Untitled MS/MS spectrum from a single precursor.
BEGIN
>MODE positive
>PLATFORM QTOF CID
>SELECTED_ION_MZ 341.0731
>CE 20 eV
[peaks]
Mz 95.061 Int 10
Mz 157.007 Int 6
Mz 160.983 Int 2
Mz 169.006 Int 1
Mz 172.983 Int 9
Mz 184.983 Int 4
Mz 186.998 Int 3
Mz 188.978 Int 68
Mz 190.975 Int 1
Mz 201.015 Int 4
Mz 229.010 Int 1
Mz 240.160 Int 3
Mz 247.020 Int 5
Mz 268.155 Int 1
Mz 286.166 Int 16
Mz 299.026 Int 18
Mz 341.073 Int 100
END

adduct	[M+H]+
neutral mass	340.0648
precursor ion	C15H18ClN2O3S+
fragments	299.026 C12H12ClN2O3S+, 188.978 C7H6ClO2S+, 95.061 C5H7N2+
neutral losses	C3H6 (propene) to 299.026
formula	C15H17ClN2O3S
rdbe	8
groups	aniline nitrogen, sulfonamide, benzene ring, pyridine, aryl chloride
smiles	CCCOc1cc(C)c(Cl)cc1S(=O)(=O)Nc1ccccn1
